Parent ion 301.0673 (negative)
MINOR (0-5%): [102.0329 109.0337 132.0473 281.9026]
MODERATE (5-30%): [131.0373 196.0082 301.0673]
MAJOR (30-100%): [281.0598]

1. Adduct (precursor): [M-H]-
2. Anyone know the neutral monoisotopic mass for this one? 302.0737
3. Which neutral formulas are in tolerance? C12H15FN2O4S (+3.0 ppm), C11H17ClF2O5 (+4.4 ppm), C18H10F4 (+9.0 ppm); 59 CHNOPSFCl formulas within 10 ppm
4. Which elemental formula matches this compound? C12H15FN2O4S
5. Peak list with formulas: 281.0598 C12H13N2O4S-; 131.0373 C8H5NO-
6. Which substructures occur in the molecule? amide, sulfonamide, benzene ring, aryl fluoride
7. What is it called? N-{2-fluoro-5-[(oxolan-3-yl)sulfamoyl]phenyl}acetamide
8. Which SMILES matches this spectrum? CC(=O)Nc1cc(S(=O)(=O)NC2CCOC2)ccc1F
9. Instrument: Bruker timsTOF Pro 2
10. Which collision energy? 20/40/60 eV combined
11. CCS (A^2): 181.1
